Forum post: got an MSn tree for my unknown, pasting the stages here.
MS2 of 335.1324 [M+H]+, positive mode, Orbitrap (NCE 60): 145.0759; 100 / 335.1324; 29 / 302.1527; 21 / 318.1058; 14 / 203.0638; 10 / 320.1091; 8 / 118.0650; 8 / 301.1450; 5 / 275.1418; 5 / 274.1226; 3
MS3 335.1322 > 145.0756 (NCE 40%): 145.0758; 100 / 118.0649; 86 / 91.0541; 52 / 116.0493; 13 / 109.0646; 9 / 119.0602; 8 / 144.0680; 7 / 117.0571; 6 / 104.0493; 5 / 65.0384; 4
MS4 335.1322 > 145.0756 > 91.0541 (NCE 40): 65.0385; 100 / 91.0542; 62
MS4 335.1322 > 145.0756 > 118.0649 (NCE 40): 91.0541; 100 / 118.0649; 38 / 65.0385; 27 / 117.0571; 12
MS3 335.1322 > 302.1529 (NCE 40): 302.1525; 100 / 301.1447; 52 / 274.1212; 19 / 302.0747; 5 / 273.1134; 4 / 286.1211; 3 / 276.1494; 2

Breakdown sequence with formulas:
C19H19N4S+ -(C10H10N2S)-> C9H9N2+ -(C2H2N2)-> C7H7+
C19H19N4S+ -(C10H10N2S)-> C9H9N2+ -(CHN)-> C8H8N+
C19H19N4S+ -(HS)-> C19H18N4+
{"formula": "C19H18N4S", "smiles": "Cc1ccc2nc(CSc3nc4c(cc3C#N)CCCC4)[nH]c2c1"}
